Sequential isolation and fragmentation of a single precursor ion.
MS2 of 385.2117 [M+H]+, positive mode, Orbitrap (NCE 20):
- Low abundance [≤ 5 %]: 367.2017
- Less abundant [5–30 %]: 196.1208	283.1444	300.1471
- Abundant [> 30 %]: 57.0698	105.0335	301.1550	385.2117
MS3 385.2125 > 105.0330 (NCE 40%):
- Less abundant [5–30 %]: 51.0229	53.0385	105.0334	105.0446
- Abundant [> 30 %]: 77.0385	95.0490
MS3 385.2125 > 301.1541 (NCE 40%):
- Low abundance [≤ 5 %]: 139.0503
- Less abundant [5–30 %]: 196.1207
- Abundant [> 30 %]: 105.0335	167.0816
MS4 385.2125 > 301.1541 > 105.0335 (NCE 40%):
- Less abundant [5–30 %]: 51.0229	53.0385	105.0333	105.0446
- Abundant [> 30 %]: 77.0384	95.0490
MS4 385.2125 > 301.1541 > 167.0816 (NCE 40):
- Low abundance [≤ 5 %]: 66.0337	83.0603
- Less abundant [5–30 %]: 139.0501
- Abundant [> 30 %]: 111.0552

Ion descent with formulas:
C22H29N2O4+ -(C15H24N2O3)-> C7H5O+
C22H29N2O4+ -(C5H8O)-> C17H21N2O3+ -(C10H16N2O2)-> C7H5O+
Formula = C22H28N2O4
Smiles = CCOc1cc(NC(=O)C(C)(C)C)c(OCC)cc1NC(=O)c1ccccc1
